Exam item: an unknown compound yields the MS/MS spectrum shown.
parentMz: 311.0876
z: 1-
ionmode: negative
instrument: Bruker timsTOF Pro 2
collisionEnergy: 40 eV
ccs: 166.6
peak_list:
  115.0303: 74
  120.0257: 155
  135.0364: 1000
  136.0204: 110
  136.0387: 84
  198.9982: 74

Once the [M-H]- adduct is accounted for, M = 311.0876 + 1.0073 = 312.0949 Da.
Formula: C14H17FN2O3S, +1.6 ppm, RDBE 7 (one of 55 candidates at 10 ppm).
Consistent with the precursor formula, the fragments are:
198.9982 C7H4FN2O2S-, loss of C7H12O
120.0257 C7H3FN-, loss of C7H13NO3S
Each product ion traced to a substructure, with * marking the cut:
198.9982 *NS(=O)(=O)c1cccc(F)c1C#N
120.0257 *c1cccc(F)c1C#N
This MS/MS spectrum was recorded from CC1(CO)CCCC1NS(=O)(=O)c1cccc(F)c1C#N, which has the formula C14H17FN2O3S.
Stereo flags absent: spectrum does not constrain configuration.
